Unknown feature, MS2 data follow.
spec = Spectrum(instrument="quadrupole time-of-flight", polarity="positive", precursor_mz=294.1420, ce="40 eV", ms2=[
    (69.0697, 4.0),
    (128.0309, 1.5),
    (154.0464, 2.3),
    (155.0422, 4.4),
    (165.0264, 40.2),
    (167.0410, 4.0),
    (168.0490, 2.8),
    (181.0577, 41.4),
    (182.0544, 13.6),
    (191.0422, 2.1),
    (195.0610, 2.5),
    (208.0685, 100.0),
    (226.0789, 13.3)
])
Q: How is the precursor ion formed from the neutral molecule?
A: [M+H]+
Q: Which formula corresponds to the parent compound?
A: C15H17F2N3O
Q: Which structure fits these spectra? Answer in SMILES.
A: OCCN(c1cnc2cc(F)c(F)cc2n1)C1CCCC1
